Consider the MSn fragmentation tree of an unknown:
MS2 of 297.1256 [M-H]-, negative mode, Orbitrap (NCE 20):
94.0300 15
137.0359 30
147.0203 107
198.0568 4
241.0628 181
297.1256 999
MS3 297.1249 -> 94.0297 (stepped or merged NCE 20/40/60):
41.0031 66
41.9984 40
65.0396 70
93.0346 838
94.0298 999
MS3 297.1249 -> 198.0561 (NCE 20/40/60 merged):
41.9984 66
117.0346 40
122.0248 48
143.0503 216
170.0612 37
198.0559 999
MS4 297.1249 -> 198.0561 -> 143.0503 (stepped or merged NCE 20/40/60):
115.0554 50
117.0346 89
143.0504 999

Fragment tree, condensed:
C17H17N2O3- -(C12H13NO2)-> C5H4NO-
1. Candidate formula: C17H18N2O3
2. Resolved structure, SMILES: CC1(C)CC(NC(=O)c2cc[nH]c(=O)c2)c2ccccc2O1
